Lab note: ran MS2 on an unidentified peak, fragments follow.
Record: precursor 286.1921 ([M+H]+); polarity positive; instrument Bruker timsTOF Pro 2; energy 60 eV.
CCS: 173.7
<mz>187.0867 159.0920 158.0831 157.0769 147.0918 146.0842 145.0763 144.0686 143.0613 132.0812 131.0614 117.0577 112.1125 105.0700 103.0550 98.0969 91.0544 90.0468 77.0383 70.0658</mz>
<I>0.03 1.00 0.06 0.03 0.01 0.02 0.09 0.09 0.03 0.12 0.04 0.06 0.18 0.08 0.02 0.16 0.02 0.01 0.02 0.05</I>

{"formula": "C17H23N3O", "smiles": "Cc1cc2ncn(CC(=O)N3CCC(C)CC3)c2cc1C"}
